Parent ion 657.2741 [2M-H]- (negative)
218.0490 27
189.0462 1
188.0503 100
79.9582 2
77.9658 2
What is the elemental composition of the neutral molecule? C14H23N3O4S
Major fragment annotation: 218.0490 C8H12NO4S-
Structure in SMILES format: CC(C)c1nc(S(=O)(=O)NC2CCCCCC2C(=O)O)c[nH]1
MS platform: Bruker timsTOF Pro 2
Collision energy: 60 eV
CCS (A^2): 242.2
